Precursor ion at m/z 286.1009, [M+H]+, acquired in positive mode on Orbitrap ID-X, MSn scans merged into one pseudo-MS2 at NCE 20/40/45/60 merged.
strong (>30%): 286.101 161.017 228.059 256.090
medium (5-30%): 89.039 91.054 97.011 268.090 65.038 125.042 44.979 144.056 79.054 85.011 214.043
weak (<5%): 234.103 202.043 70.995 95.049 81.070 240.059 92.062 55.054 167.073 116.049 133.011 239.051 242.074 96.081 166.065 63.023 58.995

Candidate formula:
C15H15N3OS
Which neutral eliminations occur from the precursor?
H2O (water) to 268.090, CH2O (formaldehyde) to 256.090
double_bond_equivalents:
10
Tentative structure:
c1ccc2c(-c3nc(C4CCOCC4)cs3)n[nH]c2c1
